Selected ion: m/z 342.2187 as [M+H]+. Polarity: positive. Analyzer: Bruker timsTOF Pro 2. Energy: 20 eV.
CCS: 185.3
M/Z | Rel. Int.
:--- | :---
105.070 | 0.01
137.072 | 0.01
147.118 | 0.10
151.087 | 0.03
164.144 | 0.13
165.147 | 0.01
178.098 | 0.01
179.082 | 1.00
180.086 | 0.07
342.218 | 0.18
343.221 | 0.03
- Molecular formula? C20H27N3O2
- Structure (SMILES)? Cc1nc(C)c(CCC(=O)NC(C)C(C)(C)c2ccccc2)c(=O)[nH]1
